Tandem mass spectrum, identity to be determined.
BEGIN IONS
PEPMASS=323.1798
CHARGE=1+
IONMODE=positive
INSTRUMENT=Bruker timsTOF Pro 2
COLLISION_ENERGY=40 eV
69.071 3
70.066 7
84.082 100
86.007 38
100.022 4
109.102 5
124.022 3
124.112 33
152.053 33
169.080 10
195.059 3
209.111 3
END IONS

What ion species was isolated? [M+H]+. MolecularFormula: C17H26N2O2S. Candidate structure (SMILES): CCC(OC1CCCC1)C(=O)N1CCCCC1c1nccs1.
